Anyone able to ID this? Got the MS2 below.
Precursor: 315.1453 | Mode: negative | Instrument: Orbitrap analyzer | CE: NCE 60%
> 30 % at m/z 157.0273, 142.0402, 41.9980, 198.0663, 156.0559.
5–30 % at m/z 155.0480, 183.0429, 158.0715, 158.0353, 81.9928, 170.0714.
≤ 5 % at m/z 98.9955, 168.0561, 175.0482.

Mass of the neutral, [M-H]- basis: 315.1453 + 1.0073 = 316.1526 Da
Got 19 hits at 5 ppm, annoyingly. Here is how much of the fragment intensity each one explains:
C10H21N8O2P +0.2 ppm, 32%
C11H20F4N4O2 +1.1 ppm, 51%
C9H17FN10O2 +1.8 ppm, 69%
C16H20N4O3 -3.0 ppm, 99%
C8H22ClFN8O2 -4.0 ppm, 25%
m/z 98.9955 -> C3HNO3- (from C16H20N4O3); no match within C9H17FN10O2.
Selected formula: C16H20N4O3 (error -3.0 ppm, RDBE 9).
Can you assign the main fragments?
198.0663 C11H8N3O-, loss of C5H11NO2
183.0429 C10H5N3O-, loss of C6H14NO2
158.0715 C9H8N3-, loss of C7H11NO3
158.0353 C8H4N3O-, loss of C8H15NO2
157.0273 C8H3N3O-, loss of C8H16NO2
156.0559 C9H6N3-, loss of C7H13NO3
155.0480 C9H5N3-, loss of C7H14NO3
142.0402 C8H4N3-, loss of C8H15NO3
41.9980 CNO-, loss of C15H19N3O2; cyanate
Fragment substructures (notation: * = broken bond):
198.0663 *C1C(=O)Nc2ccc(C#N)cc2NC1C
183.0429 *C1Nc2cc(C#N)ccc2NC(=O)C1*
158.0715 *Nc1ccc(C#N)cc1NC(*)C
158.0353 *Nc1cc(C#N)ccc1NC(*)=O
The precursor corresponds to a C16H20N4O3 species with structure CC1Nc2cc(C#N)ccc2NC(=O)C1NC(=O)OC(C)(C)C.
